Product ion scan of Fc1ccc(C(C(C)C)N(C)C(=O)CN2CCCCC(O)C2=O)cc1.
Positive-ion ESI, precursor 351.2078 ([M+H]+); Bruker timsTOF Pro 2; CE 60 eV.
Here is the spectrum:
<pre>
85.0663 <297> [C5H9O+]
92.0508 <768>
109.0448 <999> [C7H6F+]
133.0535 <569>
141.0578 <440>
143.0043 <100>
160.0766 <520>
</pre>
CCS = 194.6
